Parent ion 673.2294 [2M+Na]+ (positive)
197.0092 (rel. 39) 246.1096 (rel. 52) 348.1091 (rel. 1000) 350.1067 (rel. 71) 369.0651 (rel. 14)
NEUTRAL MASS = 325.1193
FORMULA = C15H20ClN3O3
PRECURSOR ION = C30H40Cl2N6NaO6+
SMILES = N1(C(=O)CCn2cc(Cl)cn2)C(C(=O)O)CC2CCCCC21
INSTRUMENT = Bruker timsTOF Pro 2
COLLISION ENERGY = stepped 20/40/60 eV
CCS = 248.7
